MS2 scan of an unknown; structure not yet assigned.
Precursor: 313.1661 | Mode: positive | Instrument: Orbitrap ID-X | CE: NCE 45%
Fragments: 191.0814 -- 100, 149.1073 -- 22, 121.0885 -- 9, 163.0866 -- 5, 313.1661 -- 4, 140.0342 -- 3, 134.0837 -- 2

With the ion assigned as [M+H]+, the free molecule has mass 313.1661 - 1.0073 = 312.1588.
Mass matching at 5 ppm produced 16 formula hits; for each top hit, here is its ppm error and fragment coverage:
C8H22FN8O2P +0.3 ppm, 98%
C17H20N4O2 +0.6 ppm, 98%
C14H21FN4O3 -3.0 ppm, 100%
C15H25N2O3P -4.7 ppm, 100%
Rather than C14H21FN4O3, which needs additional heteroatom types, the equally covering C17H20N4O2 is selected (+0.6 ppm, RDBE 10).
My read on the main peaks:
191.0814 C10H11N2O2+, loss of C7H10N2
163.0866 C9H11N2O+, loss of C8H10N2O
149.1073 C9H13N2+, loss of C8H8N2O2
Q: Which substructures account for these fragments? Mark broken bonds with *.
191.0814 *CCN(CC*)c1ccc(C(=O)O)cn1
Output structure CCc1cc(N2CCN(c3ccc(C(=O)O)cn3)CC2)ccn1, formula C17H20N4O2.
